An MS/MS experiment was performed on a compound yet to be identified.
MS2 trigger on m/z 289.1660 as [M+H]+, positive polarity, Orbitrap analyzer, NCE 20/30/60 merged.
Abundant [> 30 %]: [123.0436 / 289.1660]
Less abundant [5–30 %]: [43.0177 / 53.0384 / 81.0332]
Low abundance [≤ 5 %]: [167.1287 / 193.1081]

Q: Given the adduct [M+H]+, what is the neutral mass? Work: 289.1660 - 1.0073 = 288.1587 Da.
My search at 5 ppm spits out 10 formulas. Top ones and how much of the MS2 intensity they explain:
C15H20N4O2 +0.3 ppm, 100%
C10H21ClN8 +3.3 ppm, 84%
C12H21FN4O3 -3.6 ppm, 97%
Fragment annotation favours C15H20N4O2, with a +0.3 ppm error and RDBE of 8.
Assigned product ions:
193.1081 C9H13N4O+, loss of C6H8O
167.1287 C8H15N4+, loss of C7H6O2
123.0436 C7H7O2+, loss of C8H14N4
81.0332 C5H5O+, loss of C10H16N4O
53.0384 C4H5+, loss of C11H16N4O2
Pretty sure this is Cc1cc(C(=O)N2CCN(c3nccn3C)CC2)c(C)o1 - formula checks out as C15H20N4O2.
